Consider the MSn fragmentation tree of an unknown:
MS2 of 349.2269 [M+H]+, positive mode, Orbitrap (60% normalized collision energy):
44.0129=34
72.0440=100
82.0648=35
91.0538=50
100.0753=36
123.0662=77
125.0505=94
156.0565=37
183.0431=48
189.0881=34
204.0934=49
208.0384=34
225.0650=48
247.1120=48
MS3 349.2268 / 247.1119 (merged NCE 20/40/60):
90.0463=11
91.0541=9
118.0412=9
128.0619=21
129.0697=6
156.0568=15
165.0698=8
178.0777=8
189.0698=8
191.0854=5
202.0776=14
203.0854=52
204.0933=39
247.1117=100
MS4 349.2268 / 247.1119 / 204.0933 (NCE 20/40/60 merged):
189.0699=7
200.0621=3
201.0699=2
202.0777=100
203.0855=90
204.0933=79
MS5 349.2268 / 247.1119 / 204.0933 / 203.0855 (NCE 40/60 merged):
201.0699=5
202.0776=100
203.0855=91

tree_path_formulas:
C23H29N2O+, minus C5H14N2 gives C18H15O+, minus C2H3O gives C16H12+, minus H gives C16H11+
Q: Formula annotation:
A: C23H28N2O
Q: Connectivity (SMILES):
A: C1CC(=C(c2ccccc2)c2ccc(C(=O)N(CC)CC)cc2)CCN1
